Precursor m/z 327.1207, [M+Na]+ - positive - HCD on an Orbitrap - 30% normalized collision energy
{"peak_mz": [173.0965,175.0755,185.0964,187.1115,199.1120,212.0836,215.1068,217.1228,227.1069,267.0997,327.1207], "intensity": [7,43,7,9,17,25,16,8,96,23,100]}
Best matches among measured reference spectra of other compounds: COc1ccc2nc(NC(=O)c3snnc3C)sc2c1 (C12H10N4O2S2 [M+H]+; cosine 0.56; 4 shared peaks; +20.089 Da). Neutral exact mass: 304.1311. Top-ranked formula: C17H20O5. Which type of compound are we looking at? Organoheterocyclic compounds / Naphthofurans. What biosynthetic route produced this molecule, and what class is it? Terpenoids; Sesquiterpenoids. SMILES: CC(=O)OC1c2c(C)coc2C(=O)C23OC2CCC(C)C13C. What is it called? 1,10-Epoxydecompositin. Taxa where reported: Senecio lopezii, Kleinia grandiflora, Euryops linifolius.
